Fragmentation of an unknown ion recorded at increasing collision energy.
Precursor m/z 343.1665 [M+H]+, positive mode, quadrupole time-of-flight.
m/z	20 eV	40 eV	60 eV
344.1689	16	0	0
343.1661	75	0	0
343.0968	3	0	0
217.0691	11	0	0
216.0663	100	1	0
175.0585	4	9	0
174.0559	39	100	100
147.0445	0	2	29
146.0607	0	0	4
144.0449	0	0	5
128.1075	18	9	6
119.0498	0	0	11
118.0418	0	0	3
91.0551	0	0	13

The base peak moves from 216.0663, C12H10NO3+, at the lowest energy to 174.0559, C10H8NO2+, at the highest.
Formula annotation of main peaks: 216.0663 C12H10NO3+; 174.0559 C10H8NO2+; 147.0445 C9H7O2+; 128.1075 C7H14NO+; 119.0498 C8H7O+; 91.0551 C7H7+. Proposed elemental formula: C19H22N2O4. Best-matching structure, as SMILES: Cc1ccc2c(c1)C(=O)N(CCC(=O)N1CCOC3CCCC31)C2=O.
